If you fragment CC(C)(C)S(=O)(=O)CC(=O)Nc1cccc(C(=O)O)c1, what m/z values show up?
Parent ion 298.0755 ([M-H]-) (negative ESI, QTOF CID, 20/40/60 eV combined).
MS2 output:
78.986 | 13 [CH3O2S-]
92.051 | 20 [C6H6N-]
103.958 | 14 [C2O3S-]
118.029 | 21 [C7H4NO-]
135.048 | 15 [C5H11O2S-]
136.040 | 11 [C7H6NO2-]
161.028 | 100 [C6H9O3S-]
162.020 | 65 [C8H4NO3-]
298.077 | 38 [C13H16NO5S-]
